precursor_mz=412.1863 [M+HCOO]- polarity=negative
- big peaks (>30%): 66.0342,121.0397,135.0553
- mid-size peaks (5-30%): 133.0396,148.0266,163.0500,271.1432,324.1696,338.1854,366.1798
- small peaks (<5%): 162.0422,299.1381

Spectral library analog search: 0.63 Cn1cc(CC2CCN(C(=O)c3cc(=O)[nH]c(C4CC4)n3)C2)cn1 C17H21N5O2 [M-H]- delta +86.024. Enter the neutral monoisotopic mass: 367.1896. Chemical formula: C21H25N3O3. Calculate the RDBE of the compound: 11. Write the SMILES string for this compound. O=C(CC1(Cn2cccc2)CCCCC1)Nc1ccc2c(c1)OCC(=O)N2. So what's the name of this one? N-(3-oxo-3,4-dihydro-2H-1,4-benzoxazin-7-yl)-2-[1-(1H-pyrrol-1-ylmethyl)cyclohexyl]acetamide. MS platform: Orbitrap ID-X. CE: NCE 60.
